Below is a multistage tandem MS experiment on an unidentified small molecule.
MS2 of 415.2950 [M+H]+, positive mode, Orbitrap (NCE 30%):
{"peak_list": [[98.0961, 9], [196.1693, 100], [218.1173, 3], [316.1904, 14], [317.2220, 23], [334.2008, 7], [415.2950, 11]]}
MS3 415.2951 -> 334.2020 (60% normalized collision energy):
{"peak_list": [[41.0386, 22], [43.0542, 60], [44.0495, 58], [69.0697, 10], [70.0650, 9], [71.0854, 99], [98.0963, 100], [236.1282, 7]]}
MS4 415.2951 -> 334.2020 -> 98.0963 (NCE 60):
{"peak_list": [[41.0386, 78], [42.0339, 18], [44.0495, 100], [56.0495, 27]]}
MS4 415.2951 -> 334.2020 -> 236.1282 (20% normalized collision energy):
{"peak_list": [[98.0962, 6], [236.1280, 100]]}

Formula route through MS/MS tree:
C25H39N2O3+ -(C3H13O2)-> C22H26N2O+ -(C16H14NO)-> C6H12N+
formula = C25H38N2O3
smiles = C(C)C(CC)C(=O)N1CCCC(COc2ccc(C(=O)N3CCC(C)CC3)cc2)C1
name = 2-ETHYL-1-(3-{[4-(4-METHYLPIPERIDINE-1-CARBONYL)PHENOXY]METHYL}PIPERIDIN-1-YL)BUTAN-1-ONE
